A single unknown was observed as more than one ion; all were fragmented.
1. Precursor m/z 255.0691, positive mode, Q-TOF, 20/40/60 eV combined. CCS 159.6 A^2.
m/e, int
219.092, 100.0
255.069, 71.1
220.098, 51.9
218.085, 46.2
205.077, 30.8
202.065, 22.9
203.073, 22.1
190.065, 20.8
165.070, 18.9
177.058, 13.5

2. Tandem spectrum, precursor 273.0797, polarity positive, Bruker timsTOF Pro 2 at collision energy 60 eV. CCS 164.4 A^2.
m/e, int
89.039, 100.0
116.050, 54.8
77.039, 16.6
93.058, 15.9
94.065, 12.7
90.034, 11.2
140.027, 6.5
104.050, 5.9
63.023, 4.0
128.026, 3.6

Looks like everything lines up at 272.0724 from 255.0691 as [M+H-H2O]+; 272.0724 from 273.0797 as [M+H]+ neutral.
Formula	C15H13ClN2O
Fragments	from the [M+H-H2O]+ precursor, 220.098 C15H12N2+, 219.092 C15H11N2+, 218.085 C15H10N2+, 205.077 C14H9N2+, 202.065 C15H8N+
Smiles	N#Cc1cccc(CNc2cc(CO)ccc2Cl)c1
